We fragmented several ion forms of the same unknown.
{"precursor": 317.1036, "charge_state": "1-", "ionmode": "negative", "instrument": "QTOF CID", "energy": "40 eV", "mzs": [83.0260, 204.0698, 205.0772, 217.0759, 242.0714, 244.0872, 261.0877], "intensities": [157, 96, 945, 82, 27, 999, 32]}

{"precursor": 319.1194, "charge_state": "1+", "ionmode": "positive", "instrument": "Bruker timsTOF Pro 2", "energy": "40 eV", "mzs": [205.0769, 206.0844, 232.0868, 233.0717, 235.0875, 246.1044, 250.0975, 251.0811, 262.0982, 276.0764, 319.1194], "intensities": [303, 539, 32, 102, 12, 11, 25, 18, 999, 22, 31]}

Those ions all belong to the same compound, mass 318.1109 from 317.1036 as [M-H]-, 318.1121 from 319.1194 as [M+H]+.
- Formula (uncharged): C18H14N4O2
- Which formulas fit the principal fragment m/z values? from the [M-H]- precursor, 244.0872 C16H10N3-, 217.0759 C15H9N2-, 205.0772 C14H9N2-, 204.0698 C14H8N2-, 83.0260 C3H3N2O-
- Proposed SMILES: O=C1CN(C(=O)c2cc(-c3cccnc3)nc3ccccc23)CN1
